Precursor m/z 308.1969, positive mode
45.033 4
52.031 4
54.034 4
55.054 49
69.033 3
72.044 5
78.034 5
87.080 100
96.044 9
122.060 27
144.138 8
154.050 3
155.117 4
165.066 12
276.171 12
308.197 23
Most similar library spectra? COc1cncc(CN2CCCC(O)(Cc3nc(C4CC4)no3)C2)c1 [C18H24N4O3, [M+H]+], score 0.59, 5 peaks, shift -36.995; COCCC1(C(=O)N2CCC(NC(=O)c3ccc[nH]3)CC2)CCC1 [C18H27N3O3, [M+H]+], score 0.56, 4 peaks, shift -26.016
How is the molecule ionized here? [M+H]+
Neutral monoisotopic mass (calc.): 307.1896
Which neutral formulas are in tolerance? C16H25N3O3 (+0.1 ppm), C11H26ClN7O (+2.9 ppm), C13H26FN3O4 (-3.6 ppm); 6 CHNOPSFCl formulas within 5 ppm
Formula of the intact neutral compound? C16H25N3O3
Structure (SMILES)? COCC(C)(C)C(=O)N1CCCC(c2noc(C3CC3)n2)C1
Which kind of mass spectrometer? Orbitrap ID-X, MSn scans merged into one pseudo-MS2
Which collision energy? stepped or merged NCE 20/30/40/60
